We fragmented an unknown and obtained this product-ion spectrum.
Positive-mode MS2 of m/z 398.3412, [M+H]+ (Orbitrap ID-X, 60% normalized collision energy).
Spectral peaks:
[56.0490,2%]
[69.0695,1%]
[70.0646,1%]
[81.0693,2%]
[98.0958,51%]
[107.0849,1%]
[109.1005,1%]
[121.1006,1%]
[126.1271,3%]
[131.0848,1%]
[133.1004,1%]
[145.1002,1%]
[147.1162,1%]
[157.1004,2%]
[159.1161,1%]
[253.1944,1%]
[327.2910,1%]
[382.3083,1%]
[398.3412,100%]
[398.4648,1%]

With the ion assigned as [M+H]+, the free molecule has mass 398.3412 - 1.0073 = 397.3339.
Elemental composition C27H43NO (-1.4 ppm, RDBE 7), picked from 5 formulas within 5 ppm.
Main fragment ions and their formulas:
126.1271 C8H16N+, loss of C19H28O
98.0958 C6H12N+, loss of C21H32O
Bond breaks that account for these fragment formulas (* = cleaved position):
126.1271 *C(C)C1CCC(C)CN1*
98.0958 *C1CCC(C)CN1*
Solution: Solanidine (C27H43NO), SMILES CC1CCC2C(C)C3C(CC4C5CC=C6CC(O)CCC6(C)C5CCC43C)N2C1.
FYI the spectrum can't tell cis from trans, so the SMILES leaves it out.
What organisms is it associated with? Solanum tuberosum, Veratrum taliense, among others
